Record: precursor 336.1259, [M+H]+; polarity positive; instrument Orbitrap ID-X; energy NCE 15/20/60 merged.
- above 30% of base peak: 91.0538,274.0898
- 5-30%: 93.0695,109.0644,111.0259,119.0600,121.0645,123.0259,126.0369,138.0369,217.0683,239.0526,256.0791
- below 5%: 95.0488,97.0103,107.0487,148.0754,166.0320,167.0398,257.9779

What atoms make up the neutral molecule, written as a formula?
C17H21NO4S
Write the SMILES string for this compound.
Cc1ccccc1OCC(=O)NCC(OCCO)c1ccsc1
